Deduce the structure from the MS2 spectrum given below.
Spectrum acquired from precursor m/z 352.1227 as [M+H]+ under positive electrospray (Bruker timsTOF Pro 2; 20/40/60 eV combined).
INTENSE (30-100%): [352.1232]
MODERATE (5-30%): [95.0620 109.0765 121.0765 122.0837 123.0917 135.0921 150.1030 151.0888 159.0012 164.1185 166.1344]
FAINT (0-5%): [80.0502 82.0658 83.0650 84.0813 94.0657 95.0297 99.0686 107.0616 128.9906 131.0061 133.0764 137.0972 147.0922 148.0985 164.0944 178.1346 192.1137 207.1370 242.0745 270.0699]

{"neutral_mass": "351.1150", "precursor_ion": "C17H20ClFN3O2+", "fragments": "164.1185 C9H14N3+; 159.0012 C7H5ClFO+; 150.1030 C8H12N3+; 121.0765 C7H9N2+; 109.0765 C6H9N2+", "diagnostic_ions": "84.0813 = tetrahydropyridinium (piperidine type)", "formula": "C17H19ClFN3O2", "rdbe": "9", "groups": "amide; benzene ring; piperidine; pyrazole; aryl fluoride; aryl chloride", "smiles": "c1c(C2CCN(C(=O)COc3ccc(F)c(Cl)c3)CC2)cnn1C"}
